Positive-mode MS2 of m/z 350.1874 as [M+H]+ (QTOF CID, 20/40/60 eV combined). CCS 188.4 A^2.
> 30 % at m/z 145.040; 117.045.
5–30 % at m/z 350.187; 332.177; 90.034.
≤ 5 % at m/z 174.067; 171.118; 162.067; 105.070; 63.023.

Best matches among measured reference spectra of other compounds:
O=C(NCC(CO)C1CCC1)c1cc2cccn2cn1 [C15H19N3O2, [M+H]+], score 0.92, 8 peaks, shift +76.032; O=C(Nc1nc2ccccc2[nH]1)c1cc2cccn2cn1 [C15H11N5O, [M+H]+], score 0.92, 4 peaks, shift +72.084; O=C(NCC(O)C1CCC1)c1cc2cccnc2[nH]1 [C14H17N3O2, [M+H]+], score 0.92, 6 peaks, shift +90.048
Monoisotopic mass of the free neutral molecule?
349.1790
From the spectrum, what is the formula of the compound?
C21H23N3O2
Report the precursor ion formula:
C21H24N3O2+
Candidate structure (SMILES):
O=C(c1cc2cccn2cn1)N1CCC(Cc2ccccc2CO)CC1
